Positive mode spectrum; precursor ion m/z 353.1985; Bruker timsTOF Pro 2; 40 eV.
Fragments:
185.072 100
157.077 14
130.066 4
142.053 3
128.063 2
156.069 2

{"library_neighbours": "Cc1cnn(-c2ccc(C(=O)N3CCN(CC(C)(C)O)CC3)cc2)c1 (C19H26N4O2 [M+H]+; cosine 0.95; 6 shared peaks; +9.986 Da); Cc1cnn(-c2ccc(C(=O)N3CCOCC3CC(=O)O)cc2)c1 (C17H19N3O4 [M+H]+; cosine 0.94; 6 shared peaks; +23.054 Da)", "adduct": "[M+H]+", "candidate_formulas": "C15H27F3N4S (+1.1 ppm), C10H25FN10OS (-1.5 ppm), C14H26F2N4O4 (-2.8 ppm), C11H26FN8O2P (+3.4 ppm), C20H24N4O2 (+3.7 ppm); 38 CHNOPSFCl formulas within 10 ppm", "formula": "C20H24N4O2", "smiles": "Cc1cnn(-c2ccc(C(=O)N3CCC(NC(=O)C4CC4)CC3)cc2)c1"}
